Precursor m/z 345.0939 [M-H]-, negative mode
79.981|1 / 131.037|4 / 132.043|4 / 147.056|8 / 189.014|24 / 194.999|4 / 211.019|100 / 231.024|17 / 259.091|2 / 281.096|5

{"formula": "C14H19FN2O5S", "smiles": "CC(=O)Nc1cc(S(=O)(=O)NC(C)(C)CCC(=O)O)ccc1F", "instrument": "Bruker timsTOF Pro 2", "collision_energy": "40 eV", "ccs": "170.7"}
